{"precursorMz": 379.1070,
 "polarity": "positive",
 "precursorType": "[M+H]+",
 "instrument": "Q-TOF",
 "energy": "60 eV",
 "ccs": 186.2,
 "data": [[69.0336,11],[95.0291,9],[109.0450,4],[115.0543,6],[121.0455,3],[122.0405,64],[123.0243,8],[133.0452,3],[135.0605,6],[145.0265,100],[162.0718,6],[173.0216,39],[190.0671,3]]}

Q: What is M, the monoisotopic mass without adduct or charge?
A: 378.0991
Q: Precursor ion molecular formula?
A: C19H15F4N2O2+
Q: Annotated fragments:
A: 162.0718 C10H9FN+; 145.0265 C7H4F3+; 95.0291 C6H4F+
Q: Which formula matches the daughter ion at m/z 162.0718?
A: C10H9FN+
Q: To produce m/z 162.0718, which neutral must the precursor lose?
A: C9H6F3NO2
Q: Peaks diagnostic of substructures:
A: 109.0450 = fluorobenzyl
Q: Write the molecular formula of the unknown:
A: C19H14F4N2O2
Q: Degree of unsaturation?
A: 12
Q: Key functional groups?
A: amide, benzene ring, trifluoromethyl, aryl fluoride
Q: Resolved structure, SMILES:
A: o1cc(CCNC(=O)c2ccc(C(F)(F)F)cc2)nc1-c1ccc(F)cc1
